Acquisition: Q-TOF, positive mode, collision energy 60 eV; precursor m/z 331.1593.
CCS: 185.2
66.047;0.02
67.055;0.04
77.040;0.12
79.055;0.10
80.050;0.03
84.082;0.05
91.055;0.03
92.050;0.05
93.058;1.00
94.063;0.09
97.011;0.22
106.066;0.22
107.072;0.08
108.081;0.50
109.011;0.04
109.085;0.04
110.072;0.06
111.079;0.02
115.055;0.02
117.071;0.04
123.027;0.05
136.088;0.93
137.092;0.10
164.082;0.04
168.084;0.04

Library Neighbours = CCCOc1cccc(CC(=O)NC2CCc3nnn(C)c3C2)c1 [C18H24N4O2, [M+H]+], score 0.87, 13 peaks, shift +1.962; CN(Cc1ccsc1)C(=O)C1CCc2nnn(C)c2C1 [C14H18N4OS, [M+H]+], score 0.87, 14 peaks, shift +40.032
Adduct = [M+H]+
Neutral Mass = 330.1514
Candidate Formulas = C13H25ClF2N2O3 (-0.5 ppm), C17H22N4OS (+1.8 ppm), C21H24ClF (-9.2 ppm); 46 CHNOPSFCl formulas within 10 ppm
Formula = C17H22N4OS
Fragments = 136.088 C7H10N3+, 108.081 C7H10N+, 93.058 C6H7N+
Smiles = Cn1nnc2c1CC(C(=O)N1CCC(c3ccsc3)CC1)CC2
Name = 1-methyl-6-[4-(thiophen-3-yl)piperidine-1-carbonyl]-4,5,6,7-tetrahydro-1H-1,2,3-benzotriazole
